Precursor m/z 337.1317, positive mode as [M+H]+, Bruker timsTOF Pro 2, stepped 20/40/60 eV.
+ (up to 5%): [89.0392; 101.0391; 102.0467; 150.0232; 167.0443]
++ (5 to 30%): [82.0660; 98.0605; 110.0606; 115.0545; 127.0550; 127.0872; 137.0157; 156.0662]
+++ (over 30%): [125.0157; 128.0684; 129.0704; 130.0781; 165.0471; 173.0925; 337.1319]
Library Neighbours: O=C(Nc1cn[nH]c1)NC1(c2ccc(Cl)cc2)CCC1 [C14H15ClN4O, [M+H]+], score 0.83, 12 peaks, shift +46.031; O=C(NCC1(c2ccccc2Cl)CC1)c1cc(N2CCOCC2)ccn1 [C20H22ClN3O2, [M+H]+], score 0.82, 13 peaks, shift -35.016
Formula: C17H21ClN2O3
Fragments: 173.0925 C7H13N2O3+, 165.0471 C10H10Cl+, 130.0781 C10H10+
Smiles: O=C(NC1(c2ccccc2Cl)CCC1)C1CCC(C(=O)O)NC1
